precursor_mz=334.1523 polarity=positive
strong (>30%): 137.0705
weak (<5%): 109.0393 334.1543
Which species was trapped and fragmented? [M+Na]+. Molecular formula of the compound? C18H21N3O2. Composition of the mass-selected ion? C18H21N3NaO2+. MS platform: Orbitrap ID-X. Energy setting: 20% (normalized).
